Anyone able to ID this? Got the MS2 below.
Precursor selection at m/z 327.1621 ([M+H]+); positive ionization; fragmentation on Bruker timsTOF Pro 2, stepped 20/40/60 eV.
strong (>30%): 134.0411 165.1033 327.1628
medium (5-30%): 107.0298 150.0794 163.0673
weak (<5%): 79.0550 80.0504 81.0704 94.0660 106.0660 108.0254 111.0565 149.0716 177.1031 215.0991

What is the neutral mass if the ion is [M+H]+? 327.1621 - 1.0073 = 326.1548 Da.
Accurate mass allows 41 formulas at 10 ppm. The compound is C18H19FN4O (+1.6 ppm, 11 rings plus double bonds).
Going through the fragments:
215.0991 C13H12FN2+, loss of C5H8N2O
165.1033 C9H13N2O+, loss of C9H7FN2
163.0673 C9H8FN2+, loss of C9H12N2O
150.0794 C8H10N2O+, loss of C10H10FN2
134.0411 C8H5FN+, loss of C10H15N3O
107.0298 C7H4F+, loss of C11H16N4O
Pieces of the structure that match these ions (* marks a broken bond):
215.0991 *C1(*)CCN(Cc2cc(C#N)ccc2F)CC1
134.0411 *Cc1cc(C#N)ccc1F
107.0298 *Cc1cc(*)ccc1F
Solution: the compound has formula C18H19FN4O and SMILES c1(CN2CCC3(CC2)CC3c2nnc(C)o2)cc(C#N)ccc1F.
